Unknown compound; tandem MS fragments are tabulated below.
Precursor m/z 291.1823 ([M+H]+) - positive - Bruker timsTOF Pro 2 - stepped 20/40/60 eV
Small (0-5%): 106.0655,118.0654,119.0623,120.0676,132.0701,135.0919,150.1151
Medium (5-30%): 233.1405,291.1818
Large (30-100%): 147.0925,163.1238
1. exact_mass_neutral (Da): 290.1743
2. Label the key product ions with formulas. 233.1405 C12H17N4O+; 163.1238 C10H15N2+; 147.0925 C9H11N2+
3. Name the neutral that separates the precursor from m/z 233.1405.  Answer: C3H6O
4. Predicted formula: C15H22N4O2
5. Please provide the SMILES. O(C)C(C)c1noc(CN(C)c2ccccc2N(C)C)n1
